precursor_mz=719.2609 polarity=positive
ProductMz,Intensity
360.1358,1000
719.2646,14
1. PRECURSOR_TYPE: [2M+H]+
2. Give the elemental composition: C21H17N3O3
3. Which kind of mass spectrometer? Bruker timsTOF Pro 2
4. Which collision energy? 20 eV
5. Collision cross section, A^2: 251.9
